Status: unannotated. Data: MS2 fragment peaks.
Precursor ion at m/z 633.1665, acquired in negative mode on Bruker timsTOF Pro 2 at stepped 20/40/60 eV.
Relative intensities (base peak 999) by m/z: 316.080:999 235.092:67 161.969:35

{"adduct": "[2M-H]-", "neutral_mass": "317.0868", "precursor_ion": "C24H37N6O6S4-", "fragments": "235.092 C12H15N2OS-, 161.969 C4H4NO2S2-", "formula": "C12H19N3O3S2", "rdbe": "5", "groups": "amide, secondary amine, sulfonamide, pyrrolidine, thiophene", "smiles": "CC1(C)CCNC1C(=O)NCc1ccc(S(N)(=O)=O)s1"}
